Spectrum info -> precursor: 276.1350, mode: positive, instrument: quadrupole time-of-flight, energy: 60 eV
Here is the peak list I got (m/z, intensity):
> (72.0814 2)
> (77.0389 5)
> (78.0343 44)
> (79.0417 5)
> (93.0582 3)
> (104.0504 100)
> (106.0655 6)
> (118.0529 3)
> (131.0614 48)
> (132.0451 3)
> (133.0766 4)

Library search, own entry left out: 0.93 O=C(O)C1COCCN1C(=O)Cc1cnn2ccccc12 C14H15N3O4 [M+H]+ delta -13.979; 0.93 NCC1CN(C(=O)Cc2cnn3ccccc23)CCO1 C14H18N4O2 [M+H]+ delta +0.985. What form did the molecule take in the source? [M+H]+. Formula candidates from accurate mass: C14H17N3O3 (+2.7 ppm), C13H22ClNO3 (-4.0 ppm), C12H14FN7 (-6.4 ppm), C8H18N7O2P (+6.4 ppm); 17 CHNOPSFCl formulas within 10 ppm. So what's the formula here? C14H17N3O3. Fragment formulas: 133.0766 C8H9N2+, 131.0614 C8H7N2+, 93.0582 C6H7N+, 79.0417 C5H5N+, 78.0343 C5H4N+. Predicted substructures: carboxylic acid, amide, pyridine, pyrazole. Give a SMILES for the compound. CCN(C(=O)Cc1cnn2ccccc12)C(C)C(=O)O.
